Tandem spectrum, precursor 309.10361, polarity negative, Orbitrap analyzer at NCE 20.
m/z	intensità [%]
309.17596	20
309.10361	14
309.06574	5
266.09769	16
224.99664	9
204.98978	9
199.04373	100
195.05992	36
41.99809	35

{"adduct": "[M-H]-", "formula": "C13H18N4O3S", "smiles": "NC(=O)NC(=O)CCN1CCN(C(=O)c2ccsc2)CC1"}
